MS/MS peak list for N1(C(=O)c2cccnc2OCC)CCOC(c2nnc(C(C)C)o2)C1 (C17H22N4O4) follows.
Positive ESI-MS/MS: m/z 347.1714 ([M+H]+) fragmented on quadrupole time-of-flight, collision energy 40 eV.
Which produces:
#Mass INTENSITY
86.0598 27
94.0292 111
113.0715 98
121.0400 21
122.0243 999
124.0397 34
141.1026 72
150.0557 483
155.0820 120
165.0661 51
183.1134 139
198.1246 58
